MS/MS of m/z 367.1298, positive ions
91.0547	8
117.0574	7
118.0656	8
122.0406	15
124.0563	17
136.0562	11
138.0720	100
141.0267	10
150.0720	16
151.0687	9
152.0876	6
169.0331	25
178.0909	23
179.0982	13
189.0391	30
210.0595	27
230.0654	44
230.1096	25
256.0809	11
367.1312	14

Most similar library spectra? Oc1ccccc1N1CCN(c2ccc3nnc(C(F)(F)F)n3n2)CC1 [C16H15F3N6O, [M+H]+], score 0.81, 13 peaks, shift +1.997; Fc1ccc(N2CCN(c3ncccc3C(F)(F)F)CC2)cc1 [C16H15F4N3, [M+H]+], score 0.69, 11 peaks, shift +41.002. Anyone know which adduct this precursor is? [M+H]+. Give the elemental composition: C16H14F4N6. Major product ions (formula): 230.0654 C8H7F3N5+, 210.0595 C8H6F2N5+, 189.0391 C6H4F3N4+, 169.0331 C6H3F2N4+, 138.0720 C8H9FN+. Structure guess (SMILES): Fc1ccccc1N1CCN(c2ccc3nnc(C(F)(F)F)n3n2)CC1. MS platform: Bruker timsTOF Pro 2. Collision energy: 40 eV. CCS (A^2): 182.6.
